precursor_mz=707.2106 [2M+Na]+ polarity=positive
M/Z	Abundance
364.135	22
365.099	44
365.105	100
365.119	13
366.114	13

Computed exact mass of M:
342.1104
Molecular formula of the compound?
C15H14F4N4O
Unsaturation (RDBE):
9
Instrument:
Bruker timsTOF Pro 2
CE:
60 eV
CCS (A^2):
260.5
